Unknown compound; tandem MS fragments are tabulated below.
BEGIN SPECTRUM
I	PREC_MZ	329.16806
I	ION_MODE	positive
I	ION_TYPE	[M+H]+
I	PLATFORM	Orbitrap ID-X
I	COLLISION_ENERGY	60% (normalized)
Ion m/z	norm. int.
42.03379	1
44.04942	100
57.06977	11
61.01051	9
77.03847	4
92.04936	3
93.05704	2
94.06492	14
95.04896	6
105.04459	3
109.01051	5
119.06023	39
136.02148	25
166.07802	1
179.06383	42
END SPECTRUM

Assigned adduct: [M+H]+. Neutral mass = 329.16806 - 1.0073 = 328.1608 Da.
formula_candidates=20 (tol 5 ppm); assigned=C19H24N2OS; error=-0.5 ppm; rdbe=9
So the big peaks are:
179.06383 C9H11N2S+, loss of C10H14O
136.02148 C7H6NS+, loss of C12H19NO
95.04896 C6H7O+, loss of C13H18N2S
94.06492 C6H8N+, loss of C13H17NOS
77.03847 C6H5+, loss of C13H20N2OS; phenyl
57.06977 C4H9+, loss of C15H16N2OS; butyl cation
44.04942 C2H6N+, loss of C17H19NOS
Cleavage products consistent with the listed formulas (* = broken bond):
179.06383 *CCNC(=S)Nc1ccccc1
136.02148 *C(=S)Nc1ccccc1
95.04896 *Oc1ccc(*)cc1
94.06492 *Nc1ccccc1
In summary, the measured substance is CC(C)(C)c1ccc(OCCNC(=S)Nc2ccccc2)cc1, of composition C19H24N2OS.
